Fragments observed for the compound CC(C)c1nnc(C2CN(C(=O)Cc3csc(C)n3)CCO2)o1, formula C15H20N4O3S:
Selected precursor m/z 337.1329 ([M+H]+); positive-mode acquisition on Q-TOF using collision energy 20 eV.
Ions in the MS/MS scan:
(112.022, 2%) [C5H6NS+] | (140.017, 27%) [C6H6NOS+] | (183.059, 8%) [C8H11N2OS+] | (198.124, 84%) [C9H16N3O2+] | (225.070, 2%) [C10H13N2O2S+] | (337.134, 100%) [C15H21N4O3S+]
Ion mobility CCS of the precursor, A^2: 174.4
